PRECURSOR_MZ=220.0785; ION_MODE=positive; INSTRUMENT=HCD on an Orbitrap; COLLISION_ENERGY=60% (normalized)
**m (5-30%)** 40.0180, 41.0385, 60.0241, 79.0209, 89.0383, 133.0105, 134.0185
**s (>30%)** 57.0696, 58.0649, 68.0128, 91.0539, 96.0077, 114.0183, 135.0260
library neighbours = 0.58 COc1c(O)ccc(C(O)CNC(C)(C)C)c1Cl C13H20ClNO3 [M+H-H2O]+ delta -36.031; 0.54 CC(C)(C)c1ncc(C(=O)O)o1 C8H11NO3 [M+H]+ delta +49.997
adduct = [M+H]+
candidate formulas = C9H11F2NO3 (+2.4 ppm), C12H13NOS (-2.6 ppm), C6H12F3NO4 (-2.8 ppm), C5H10FN7S (+4.5 ppm); 5 CHNOPSFCl formulas within 5 ppm
formula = C9H11F2NO3
diagnostic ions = 57.0696 = butyl cation
groups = carboxylic acid
smiles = CC(C)(C)c1nc(C(F)F)c(C(=O)O)o1
